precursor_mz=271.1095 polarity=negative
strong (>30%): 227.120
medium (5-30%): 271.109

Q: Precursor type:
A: [M-H]-
Q: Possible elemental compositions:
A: C15H16N2O3 (+2.5 ppm), C10H22FO5P (-7.8 ppm), C15H19ClF2 (+9.0 ppm), C12H20N2O3S (-9.9 ppm); 28 CHNOPSFCl formulas within 10 ppm
Q: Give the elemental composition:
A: C15H16N2O3
Q: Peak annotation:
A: 227.120 C14H15N2O-
Q: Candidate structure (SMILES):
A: O=C(O)c1coc(CN2CCCC2c2ccccc2)n1
Q: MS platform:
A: Bruker timsTOF Pro 2
Q: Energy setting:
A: 20 eV
Q: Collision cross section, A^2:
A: 175.1
